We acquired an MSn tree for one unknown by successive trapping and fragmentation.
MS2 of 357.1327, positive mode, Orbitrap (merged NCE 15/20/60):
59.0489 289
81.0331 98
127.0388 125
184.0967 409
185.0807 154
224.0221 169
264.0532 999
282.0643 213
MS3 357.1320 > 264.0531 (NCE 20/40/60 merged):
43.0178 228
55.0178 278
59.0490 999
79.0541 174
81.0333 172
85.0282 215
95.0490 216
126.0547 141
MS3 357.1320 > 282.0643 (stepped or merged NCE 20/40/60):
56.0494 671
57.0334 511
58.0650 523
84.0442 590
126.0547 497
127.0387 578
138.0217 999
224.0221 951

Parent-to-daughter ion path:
C12H25N2O8S+ -(C3H11NO2)-> C9H14NO6S+
C12H25N2O8S+ -(C3H9NO)-> C9H16NO7S+
How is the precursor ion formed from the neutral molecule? [M+NH4]+
Write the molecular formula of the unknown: C12H21NO8S
To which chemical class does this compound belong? Organoheterocyclic compounds / Dioxolopyrans
Can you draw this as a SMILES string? CC1(C)OC2COC3(COS(N)(=O)=O)OC(C)(C)OC3C2O1
Which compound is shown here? topiramate
